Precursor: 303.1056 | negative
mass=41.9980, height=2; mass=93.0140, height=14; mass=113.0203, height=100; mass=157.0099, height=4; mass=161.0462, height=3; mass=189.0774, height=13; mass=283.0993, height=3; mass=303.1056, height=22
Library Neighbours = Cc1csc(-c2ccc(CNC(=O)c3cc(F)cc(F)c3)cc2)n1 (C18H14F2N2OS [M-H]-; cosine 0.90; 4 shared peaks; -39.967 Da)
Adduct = [M-H]-
Formula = C15H14F2N4O
Fragments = 189.0774 C9H9N4O-; 113.0203 C6H3F2-; 93.0140 C6H2F-
Diagnostic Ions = 41.9980 = cyanate
Smiles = O=C(Nc1cnc(N2CCCC2)nc1)c1cc(F)cc(F)c1
Name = 3,5-DIFLUORO-N-[2-(PYRROLIDIN-1-YL)PYRIMIDIN-5-YL]BENZAMIDE
Instrument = Orbitrap ID-X
Collision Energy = 45% (normalized)
